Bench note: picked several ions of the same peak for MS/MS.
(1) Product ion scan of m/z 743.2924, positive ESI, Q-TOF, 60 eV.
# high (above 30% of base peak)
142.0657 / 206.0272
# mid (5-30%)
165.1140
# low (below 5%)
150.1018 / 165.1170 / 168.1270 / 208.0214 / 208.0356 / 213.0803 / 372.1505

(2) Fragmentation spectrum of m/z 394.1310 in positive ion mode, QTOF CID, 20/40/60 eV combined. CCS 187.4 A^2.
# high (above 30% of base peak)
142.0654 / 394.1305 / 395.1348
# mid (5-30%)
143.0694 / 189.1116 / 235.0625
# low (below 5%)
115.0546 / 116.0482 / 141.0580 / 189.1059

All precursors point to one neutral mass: 371.1426 from 743.2924 as [2M+H]+, 371.1418 from 394.1310 as [M+Na]+.
Q: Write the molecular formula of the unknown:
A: C18H21N5O2S
Q: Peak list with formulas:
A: from the [M+Na]+ precursor, 235.0625 C8H12N4NaOS+, 189.1116 C8H14N4Na+, 142.0654 C10H8N+
Q: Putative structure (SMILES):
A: S(=O)(=O)(Cc1cccc2cccnc12)NC1CCCn2nc(CC)nc21
